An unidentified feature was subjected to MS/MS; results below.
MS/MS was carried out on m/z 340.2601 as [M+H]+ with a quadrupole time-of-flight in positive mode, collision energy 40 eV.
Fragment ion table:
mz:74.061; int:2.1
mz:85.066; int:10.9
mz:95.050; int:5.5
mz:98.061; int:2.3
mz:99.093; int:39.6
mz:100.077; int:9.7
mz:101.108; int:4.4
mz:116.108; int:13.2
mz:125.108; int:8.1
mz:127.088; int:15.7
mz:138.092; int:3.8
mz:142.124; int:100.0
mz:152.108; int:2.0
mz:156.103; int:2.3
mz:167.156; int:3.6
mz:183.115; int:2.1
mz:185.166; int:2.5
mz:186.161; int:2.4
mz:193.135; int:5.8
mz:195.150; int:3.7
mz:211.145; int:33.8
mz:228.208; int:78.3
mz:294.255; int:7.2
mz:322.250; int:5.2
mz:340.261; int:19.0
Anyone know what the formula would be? C18H33N3O3. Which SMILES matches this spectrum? N1(CC2CN(C(C)C)CCO2)CCN(C(=O)C2(O)CCCC2)CC1.
